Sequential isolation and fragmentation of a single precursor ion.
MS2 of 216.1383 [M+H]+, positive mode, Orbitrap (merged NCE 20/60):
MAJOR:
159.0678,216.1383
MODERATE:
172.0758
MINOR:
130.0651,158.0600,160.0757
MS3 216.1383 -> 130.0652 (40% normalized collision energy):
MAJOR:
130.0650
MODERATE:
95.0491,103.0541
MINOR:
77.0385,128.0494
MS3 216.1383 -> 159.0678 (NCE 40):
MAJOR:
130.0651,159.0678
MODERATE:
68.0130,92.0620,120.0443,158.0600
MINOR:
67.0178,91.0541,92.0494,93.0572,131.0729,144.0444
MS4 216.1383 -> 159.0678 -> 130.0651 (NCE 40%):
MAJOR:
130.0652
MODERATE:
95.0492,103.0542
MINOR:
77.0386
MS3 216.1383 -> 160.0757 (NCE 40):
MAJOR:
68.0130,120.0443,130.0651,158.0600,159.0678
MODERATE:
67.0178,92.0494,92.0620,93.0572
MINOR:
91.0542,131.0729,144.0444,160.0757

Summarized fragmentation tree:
C14H18NO+ -(C5H10O)-> C9H8N+
C14H18NO+ -(C4H9)-> C10H9NO+ -(CHO)-> C9H8N+
C14H18NO+ -(C4H8)-> C10H10NO+
- What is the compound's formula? C14H17NO
- Elucidated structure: c12ccccc1[nH]c(CCCCC)cc2=O
- Name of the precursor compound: 2-Pentyl-1H-quinolin-4-one
